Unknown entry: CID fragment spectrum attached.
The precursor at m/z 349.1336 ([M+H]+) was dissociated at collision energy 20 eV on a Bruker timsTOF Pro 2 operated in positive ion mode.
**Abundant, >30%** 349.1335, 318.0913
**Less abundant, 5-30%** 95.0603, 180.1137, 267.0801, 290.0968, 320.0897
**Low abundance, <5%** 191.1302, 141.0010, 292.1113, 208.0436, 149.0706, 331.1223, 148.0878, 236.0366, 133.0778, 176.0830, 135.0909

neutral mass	348.1256
fragments	318.0913 C15H16N3O3S+; 292.1113 C14H18N3O2S+; 290.0968 C14H16N3O2S+; 267.0801 C12H15N2O3S+; 191.1302 C10H15N4+; 180.1137 C9H14N3O+; 141.0010 C6H5O2S+; 95.0603 C5H7N2+
neutral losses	CH5N (methylamine) to 318.0913
formula	C16H20N4O3S
name	(3R,4S)-1-(benzenesulfonyl)-N-methyl-4-(1-methyl-1H-pyrazol-4-yl)pyrrolidine-3-carboxamide
smiles	CNC(=O)C1CN(S(=O)(=O)c2ccccc2)CC1c1cnn(C)c1
